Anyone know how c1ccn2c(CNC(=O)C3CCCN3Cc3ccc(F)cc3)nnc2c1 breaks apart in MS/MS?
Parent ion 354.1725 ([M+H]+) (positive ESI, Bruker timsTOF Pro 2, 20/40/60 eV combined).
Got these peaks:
354.1734 [63] [C19H21FN5O+]; 178.1030 [42] [C11H13FN+]; 132.0560 [10] [C7H6N3+];
120.0568 [3]; 109.0451 [100] [C7H6F+]; 83.0293 [4]
